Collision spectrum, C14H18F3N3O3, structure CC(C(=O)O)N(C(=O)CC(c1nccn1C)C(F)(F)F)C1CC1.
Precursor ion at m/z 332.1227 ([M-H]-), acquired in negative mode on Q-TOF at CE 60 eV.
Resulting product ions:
68.996:111 73.029:999 91.030:134 93.046:152 100.040:179 105.046:268 115.030:401 117.046:326 128.072:827 129.046:179 143.025:253 143.062:301 145.064:127 158.035:139 159.045:220 163.032:137 164.040:185 171.057:864 172.052:184 198.066:438
